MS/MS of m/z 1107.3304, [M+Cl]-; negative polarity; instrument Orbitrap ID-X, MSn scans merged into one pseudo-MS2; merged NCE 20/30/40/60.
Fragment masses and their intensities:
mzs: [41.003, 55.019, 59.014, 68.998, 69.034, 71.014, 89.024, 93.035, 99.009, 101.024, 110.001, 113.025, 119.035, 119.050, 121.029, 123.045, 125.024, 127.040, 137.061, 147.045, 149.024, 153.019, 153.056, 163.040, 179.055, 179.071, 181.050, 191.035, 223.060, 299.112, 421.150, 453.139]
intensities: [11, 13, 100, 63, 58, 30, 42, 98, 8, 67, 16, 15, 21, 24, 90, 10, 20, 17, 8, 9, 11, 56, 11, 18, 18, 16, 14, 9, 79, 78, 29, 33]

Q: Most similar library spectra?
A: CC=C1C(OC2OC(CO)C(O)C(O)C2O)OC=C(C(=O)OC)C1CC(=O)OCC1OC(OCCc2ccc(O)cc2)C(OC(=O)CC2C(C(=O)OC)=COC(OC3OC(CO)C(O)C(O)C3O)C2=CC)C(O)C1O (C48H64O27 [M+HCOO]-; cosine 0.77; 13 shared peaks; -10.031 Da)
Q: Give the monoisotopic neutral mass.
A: 1072.3635
Q: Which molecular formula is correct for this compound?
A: C48H64O27
Q: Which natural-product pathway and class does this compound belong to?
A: Terpenoids > Monoterpenoids
Q: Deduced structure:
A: CC=C1C(OC2OC(CO)C(O)C(O)C2O)OC=C(C(=O)OC)C1CC(=O)OCC1OC(OCCc2ccc(OC(=O)CC3C(C(=O)OC)=COC(OC4OC(CO)C(O)C(O)C4O)C3=CC)cc2)C(O)C(O)C1O
Q: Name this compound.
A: GI-3
Q: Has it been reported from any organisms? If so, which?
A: Ligustrum lucidum, Fraxinus excelsior, Fraxinus angustifolia
